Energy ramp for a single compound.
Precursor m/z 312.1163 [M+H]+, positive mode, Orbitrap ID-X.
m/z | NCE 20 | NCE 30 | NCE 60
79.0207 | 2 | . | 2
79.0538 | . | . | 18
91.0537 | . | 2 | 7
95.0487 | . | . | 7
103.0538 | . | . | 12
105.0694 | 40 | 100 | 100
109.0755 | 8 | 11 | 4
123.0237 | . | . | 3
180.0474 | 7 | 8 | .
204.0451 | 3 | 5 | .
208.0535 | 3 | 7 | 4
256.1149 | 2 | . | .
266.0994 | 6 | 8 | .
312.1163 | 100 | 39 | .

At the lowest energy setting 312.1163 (C17H18N3OS+) is the base peak; at the highest, 105.0694 (C8H9+) is.
Fragment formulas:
105.0694 C8H9+; 103.0538 C8H7+; 79.0538 C6H7+
MolecularFormula:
C17H17N3OS
Assigned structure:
s1c2c(c3c(=O)n(CCc4ccccc4)nnc13)CCCC2
